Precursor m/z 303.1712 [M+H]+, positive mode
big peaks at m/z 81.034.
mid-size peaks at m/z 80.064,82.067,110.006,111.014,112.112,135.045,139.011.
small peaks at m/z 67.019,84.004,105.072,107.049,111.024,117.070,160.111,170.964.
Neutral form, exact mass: 302.1630
Formulas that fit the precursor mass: C9H24ClFN6O2 (+2.0 ppm), C15H27O4P (-2.6 ppm), C17H22N2O3 (+2.9 ppm), C16H27ClO3 (-3.1 ppm), C12H22F4N2O2 (+7.2 ppm); 22 CHNOPSFCl formulas within 10 ppm
Which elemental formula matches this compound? C17H22N2O3
What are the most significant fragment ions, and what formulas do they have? 135.045 C8H7O2+, 81.034 C5H5O+, 80.064 C6H8+
Can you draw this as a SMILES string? O=C(NC(C1CC1)C1CC1)C1CC(=O)N(Cc2ccco2)C1
Instrument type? Bruker timsTOF Pro 2
Energy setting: 60 eV
Collision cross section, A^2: 166.5
